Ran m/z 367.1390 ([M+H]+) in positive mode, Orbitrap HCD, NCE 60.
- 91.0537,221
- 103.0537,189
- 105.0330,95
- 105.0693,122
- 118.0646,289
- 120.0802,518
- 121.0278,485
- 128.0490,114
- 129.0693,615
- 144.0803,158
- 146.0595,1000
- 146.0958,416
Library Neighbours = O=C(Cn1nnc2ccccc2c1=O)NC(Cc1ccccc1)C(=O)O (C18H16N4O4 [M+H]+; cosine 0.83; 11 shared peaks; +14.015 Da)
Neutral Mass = 366.1328
Candidate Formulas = C12H20F6N4S (+1.2 ppm), C19H18N4O4 (-3.0 ppm), C17H17F3N4O2 (+3.7 ppm); 51 CHNOPSFCl formulas within 5 ppm
Formula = C19H18N4O4
Fragments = 146.0958 C10H12N+, 146.0595 C9H8NO+, 120.0802 C8H10N+
Diagnostic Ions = 120.0802 = phenylalanine immonium; 91.0537 = benzyl/tropylium
Smiles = c1(CC(NC(=O)C(C)n2nnc3ccccc3c2=O)C(=O)O)ccccc1
